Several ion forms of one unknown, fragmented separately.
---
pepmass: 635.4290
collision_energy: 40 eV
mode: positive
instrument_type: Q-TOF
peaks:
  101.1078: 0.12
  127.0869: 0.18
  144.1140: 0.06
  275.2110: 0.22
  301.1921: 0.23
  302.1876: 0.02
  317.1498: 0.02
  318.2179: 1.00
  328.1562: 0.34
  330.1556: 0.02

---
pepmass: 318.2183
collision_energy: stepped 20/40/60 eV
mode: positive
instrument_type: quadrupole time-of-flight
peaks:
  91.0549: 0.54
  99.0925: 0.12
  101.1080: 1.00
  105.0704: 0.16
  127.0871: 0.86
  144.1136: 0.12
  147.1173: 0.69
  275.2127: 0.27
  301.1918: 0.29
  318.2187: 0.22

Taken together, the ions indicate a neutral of 317.2109 from 635.4290 as [2M+H]+; 317.2110 from 318.2183 as [M+H]+.
Formula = C18H27N3O2
Fragments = from the [M+H]+ precursor, 301.1918 C18H25N2O2+, 147.1173 C11H15+, 127.0871 C6H11N2O+, 101.1080 C5H13N2+, 91.0549 C7H7+
Smiles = CCCCc1ccc(CC(=O)N2CCCN(C(N)=O)CC2)cc1
